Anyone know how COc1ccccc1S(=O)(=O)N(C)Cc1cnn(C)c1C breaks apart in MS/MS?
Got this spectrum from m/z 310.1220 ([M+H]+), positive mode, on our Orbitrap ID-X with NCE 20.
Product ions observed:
MODERATE (5 to 30%): [109.076 310.122]
MAJOR (over 30%): [171.011 189.022 214.053]
